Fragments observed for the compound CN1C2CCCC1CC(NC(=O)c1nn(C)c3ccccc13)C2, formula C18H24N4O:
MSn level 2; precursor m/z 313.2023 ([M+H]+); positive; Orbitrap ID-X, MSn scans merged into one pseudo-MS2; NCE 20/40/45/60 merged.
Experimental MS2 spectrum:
70.0649 = 29 <C4H8N+>
77.0385 = 5 <C6H5+>
79.0540 = 16 <C6H7+>
81.0697 = 13 <C6H9+>
82.0650 = 6 <C5H8N+>
96.0806 = 7 <C6H10N+>
97.0884 = 8 <C6H11N+>
104.0493 = 6
112.1119 = 6 <C7H14N+>
138.1275 = 79 <C9H16N+>
159.0551 = 33 <C9H7N2O+>
313.2021 = 100 <C18H25N4O+>
